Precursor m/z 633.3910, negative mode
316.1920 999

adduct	[2M-H]-
formula	C19H27NO3
instrument	Bruker timsTOF Pro 2
collision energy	20 eV
ccs	251.8
